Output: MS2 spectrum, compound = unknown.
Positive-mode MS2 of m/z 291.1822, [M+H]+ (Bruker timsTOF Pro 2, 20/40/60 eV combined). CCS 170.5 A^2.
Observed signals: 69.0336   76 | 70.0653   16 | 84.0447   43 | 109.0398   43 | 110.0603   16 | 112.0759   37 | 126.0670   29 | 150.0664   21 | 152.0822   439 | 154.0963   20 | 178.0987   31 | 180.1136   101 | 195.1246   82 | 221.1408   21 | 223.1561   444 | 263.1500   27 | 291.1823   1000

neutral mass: 290.1743
formula: C15H22N4O2
rdbe: 7
smiles: CCOc1cc(C)nc(N2CCN(C(=O)C3CC3)CC2)n1
name: 2-(4-cyclopropanecarbonylpiperazin-1-yl)-4-ethoxy-6-methylpyrimidine
